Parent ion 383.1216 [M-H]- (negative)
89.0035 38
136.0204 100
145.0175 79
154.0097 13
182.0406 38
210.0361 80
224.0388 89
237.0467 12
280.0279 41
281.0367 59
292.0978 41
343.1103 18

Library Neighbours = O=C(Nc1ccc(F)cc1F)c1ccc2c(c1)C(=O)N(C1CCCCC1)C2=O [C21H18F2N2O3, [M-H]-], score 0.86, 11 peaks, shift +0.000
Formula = C21H18F2N2O3
Precursor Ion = C21H17F2N2O3-
Fragments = 210.0361 C13H5FNO-, 145.0175 C8H3NO2-, 136.0204 C7H3FNO-
Smiles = O=C(Nc1cc(F)ccc1F)c1ccc2c(c1)C(=O)N(C1CCCCC1)C2=O
Instrument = Bruker timsTOF Pro 2
Collision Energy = 60 eV
Ccs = 196.1
